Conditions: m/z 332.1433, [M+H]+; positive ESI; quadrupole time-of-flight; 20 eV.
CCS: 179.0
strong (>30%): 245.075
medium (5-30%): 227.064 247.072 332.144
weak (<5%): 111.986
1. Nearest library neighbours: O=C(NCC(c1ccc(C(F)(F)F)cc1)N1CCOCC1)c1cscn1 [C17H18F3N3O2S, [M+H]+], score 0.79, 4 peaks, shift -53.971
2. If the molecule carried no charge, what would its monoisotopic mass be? 331.1354
3. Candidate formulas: C11H20F3N3O5 (+1.6 ppm), C17H21N3O2S (+1.7 ppm), C11H24Cl2FN5O (+5.5 ppm), C19H19F2NO2 (-7.1 ppm); 53 CHNOPSFCl formulas within 10 ppm
4. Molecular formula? C17H21N3O2S
5. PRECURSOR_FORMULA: C17H22N3O2S+
6. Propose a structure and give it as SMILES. Cc1cccc(C(CNC(=O)c2cscn2)N2CCOCC2)c1
